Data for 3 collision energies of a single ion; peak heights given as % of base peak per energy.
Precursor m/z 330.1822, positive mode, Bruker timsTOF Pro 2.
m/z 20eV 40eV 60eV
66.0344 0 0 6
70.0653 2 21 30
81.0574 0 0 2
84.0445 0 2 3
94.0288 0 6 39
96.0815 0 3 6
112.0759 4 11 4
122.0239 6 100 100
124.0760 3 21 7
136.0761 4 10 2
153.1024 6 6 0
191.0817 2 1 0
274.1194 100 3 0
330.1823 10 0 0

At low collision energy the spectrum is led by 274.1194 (C14H16N3O3+); at high energy, 122.0239 (C6H4NO2+) takes over.
adduct	[M+H]+
fragments	274.1194 C14H16N3O3+, 124.0760 C7H10NO+, 122.0239 C6H4NO2+, 112.0759 C6H10NO+, 94.0288 C5H4NO+, 70.0653 C4H8N+
formula	C18H23N3O3
smiles	Cc1cc(C2CCCN2C(=O)c2ccc(OCC(C)C)nc2)on1
name	5-[2-(3-methyl-1,2-oxazol-5-yl)pyrrolidine-1-carbonyl]-2-(2-methylpropoxy)pyridine
